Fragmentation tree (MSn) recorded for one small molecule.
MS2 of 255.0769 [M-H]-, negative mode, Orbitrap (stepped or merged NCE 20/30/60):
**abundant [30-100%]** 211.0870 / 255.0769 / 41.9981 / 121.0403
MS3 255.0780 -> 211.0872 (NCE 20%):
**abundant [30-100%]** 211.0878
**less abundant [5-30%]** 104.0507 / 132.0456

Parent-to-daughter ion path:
C14H11N2O3- -(CO2)-> C13H11N2O-
FORMULA	C14H12N2O3
SMILES	O=C(O)c1cccc(CNC(=O)c2ccccn2)c1
